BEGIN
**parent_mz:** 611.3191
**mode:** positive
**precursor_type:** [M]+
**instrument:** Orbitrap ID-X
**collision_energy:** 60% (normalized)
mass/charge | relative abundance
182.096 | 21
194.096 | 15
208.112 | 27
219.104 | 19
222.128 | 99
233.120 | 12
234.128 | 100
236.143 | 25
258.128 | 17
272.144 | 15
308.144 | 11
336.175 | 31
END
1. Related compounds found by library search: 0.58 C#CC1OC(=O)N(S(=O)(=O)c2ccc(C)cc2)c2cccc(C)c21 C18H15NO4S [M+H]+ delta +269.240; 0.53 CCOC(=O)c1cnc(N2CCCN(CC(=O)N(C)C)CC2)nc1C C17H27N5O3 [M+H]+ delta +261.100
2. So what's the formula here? C42H44ClN2+
3. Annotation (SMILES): CCN1C(=CC=C2CCCC(C=CC3=[N+](CC)c4ccc5ccccc5c4C3(C)C)=C2Cl)C(C)(C)c2c1ccc1ccccc21
